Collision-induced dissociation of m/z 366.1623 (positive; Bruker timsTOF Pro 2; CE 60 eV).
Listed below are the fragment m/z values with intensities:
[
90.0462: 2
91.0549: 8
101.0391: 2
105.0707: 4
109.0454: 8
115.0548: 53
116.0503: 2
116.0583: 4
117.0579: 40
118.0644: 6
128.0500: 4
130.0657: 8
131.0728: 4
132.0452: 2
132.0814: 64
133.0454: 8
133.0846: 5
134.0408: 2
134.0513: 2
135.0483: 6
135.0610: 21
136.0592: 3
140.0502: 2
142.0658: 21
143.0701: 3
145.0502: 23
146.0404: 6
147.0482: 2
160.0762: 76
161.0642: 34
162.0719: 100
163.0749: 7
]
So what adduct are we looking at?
[M+H]+
Write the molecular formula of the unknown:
C21H20FN3O2
Canonical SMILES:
CN1C(=O)CC(C(=O)NCCc2c[nH]c3ccc(F)cc23)c2ccccc21
